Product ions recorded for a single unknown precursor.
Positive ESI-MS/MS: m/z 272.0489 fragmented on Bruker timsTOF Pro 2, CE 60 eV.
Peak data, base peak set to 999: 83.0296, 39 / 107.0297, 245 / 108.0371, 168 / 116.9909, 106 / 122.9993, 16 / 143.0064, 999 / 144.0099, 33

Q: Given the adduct [M+H]+, what is the neutral mass? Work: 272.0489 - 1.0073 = 271.0416 Da.
Formula: C12H11ClFNO3, +1.8 ppm, RDBE 7 (one of 31 candidates at 10 ppm).
Breaking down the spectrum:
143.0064 C7H5ClF+, loss of C5H7NO3
108.0371 C7H5F+, loss of C5H7ClNO3
107.0297 C7H4F+, loss of C5H8ClNO3
Identified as 1-[2-(2-chloro-6-fluorophenyl)acetamido]cyclopropane-1-carboxylic acid (C12H11ClFNO3); SMILES: O=C(Cc1c(F)cccc1Cl)NC1(C(=O)O)CC1
